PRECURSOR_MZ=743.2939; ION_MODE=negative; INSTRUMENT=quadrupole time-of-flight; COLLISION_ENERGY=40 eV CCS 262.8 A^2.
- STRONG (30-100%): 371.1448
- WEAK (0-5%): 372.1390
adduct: [2M-H]-
formula: C20H24N2O3S
